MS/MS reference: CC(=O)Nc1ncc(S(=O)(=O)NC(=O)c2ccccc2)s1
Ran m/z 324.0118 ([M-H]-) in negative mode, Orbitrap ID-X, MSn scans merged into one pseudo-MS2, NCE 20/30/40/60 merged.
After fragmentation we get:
41.9982:999[CNO-] 83.0245:166 95.9783:410[C3N2S-] 99.0017:136[C3H3N2S-] 120.0446:778[C7H6NO-] 138.9962:125[C5H3N2OS-] 184.0507:139 324.0094:241[C12H10N3O4S2-]
